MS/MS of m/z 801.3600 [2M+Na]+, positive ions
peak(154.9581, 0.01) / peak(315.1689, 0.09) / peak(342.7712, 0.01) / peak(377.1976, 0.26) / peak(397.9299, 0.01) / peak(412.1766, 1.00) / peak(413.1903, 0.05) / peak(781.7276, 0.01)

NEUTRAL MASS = 389.1852
FORMULA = C22H23N5O2
INSTRUMENT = Bruker timsTOF Pro 2
COLLISION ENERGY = 60 eV
CCS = 275.2
